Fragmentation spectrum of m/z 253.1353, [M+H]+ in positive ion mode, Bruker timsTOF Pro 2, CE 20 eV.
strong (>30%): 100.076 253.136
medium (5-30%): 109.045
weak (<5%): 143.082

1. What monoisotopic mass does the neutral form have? 252.1274
2. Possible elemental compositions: C6H17FN8S (-0.3 ppm), C13H17FN2O2 (+2.4 ppm), C11H22FO3P (-4.1 ppm), C12H22ClFO2 (-4.8 ppm), C6H14F2N8O (+8.6 ppm); 12 CHNOPSFCl formulas within 10 ppm
3. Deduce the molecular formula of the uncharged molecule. C13H17FN2O2
4. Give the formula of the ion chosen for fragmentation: C13H18FN2O2+
5. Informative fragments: 109.045 = fluorobenzyl, 100.076 = methylene-morpholinium
6. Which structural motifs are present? amide; tertiary amine; benzene ring; morpholine; aryl fluoride
7. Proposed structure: O=C(CN1CCOCC1)NCc1ccc(F)cc1
